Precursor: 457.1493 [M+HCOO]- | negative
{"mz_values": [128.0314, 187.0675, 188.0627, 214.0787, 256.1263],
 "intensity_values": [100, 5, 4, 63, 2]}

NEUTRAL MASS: 412.1511
CANDIDATE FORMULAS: C22H19F3N4O (0.0 ppm), C12H25F5N6S2 (+2.1 ppm), C16H24N6O5S (-4.3 ppm); 85 CHNOPSFCl formulas within 5 ppm
FORMULA: C22H19F3N4O
FRAGMENTS: 214.0787 C12H9FN3-; 188.0627 C10H7FN3-; 187.0675 C11H8FN2-; 128.0314 C6H4F2N-
SMILES: c1(-c2ccc(F)cc2)nccc(N2CCCC(C(=O)Nc3cc(F)cc(F)c3)C2)n1
INSTRUMENT: Orbitrap ID-X
COLLISION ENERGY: NCE 60%
